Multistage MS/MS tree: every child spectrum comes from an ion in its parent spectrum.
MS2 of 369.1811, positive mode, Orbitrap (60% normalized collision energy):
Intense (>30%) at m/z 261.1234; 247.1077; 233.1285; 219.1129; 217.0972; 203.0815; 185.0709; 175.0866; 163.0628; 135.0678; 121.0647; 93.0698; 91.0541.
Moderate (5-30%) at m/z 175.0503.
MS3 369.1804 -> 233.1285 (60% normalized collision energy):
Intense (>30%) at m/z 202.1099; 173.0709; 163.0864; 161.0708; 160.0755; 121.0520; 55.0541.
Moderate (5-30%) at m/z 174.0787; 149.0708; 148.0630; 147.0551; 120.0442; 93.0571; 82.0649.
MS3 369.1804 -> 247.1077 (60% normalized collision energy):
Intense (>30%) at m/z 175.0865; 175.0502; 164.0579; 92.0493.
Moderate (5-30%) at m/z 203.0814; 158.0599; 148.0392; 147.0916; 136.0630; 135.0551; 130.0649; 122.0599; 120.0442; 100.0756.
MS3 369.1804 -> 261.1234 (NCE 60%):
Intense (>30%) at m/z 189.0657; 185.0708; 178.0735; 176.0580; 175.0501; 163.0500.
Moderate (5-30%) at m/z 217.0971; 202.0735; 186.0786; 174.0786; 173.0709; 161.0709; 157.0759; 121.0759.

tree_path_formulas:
C21H25N2O4+ -(C8H8O2)-> C13H17N2O2+
C21H25N2O4+ -(C8H10O)-> C13H15N2O3+
C21H25N2O4+ -(C7H8O)-> C14H17N2O3+
Adduct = [M+H]+
Formula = C21H24N2O4
Smiles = COc1cc(NC(=O)COc2cccc(C)c2)ccc1N1CCCCC1=O
